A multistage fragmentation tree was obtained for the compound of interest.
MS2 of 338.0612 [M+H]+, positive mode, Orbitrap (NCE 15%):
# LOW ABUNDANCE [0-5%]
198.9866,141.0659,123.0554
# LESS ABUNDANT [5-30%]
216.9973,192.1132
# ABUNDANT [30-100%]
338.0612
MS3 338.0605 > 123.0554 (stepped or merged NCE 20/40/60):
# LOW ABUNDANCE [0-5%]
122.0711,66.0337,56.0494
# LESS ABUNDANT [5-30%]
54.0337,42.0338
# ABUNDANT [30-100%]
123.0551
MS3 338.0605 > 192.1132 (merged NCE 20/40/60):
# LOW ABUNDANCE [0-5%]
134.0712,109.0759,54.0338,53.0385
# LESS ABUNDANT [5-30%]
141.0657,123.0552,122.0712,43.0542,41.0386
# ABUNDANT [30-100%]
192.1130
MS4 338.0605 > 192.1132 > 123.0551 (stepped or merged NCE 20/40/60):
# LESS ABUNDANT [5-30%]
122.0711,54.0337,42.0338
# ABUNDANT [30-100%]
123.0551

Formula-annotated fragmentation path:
C13H17BrN5O+ -(C7H10BrN3)-> C6H7N2O+
C13H17BrN5O+ -(C3H3BrN2)-> C10H14N3O+ -(C4H7N)-> C6H7N2O+
formula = C13H16BrN5O
smiles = Cc1cc(C(=O)N2CC(Cn3cc(Br)cn3)C2)nn1C
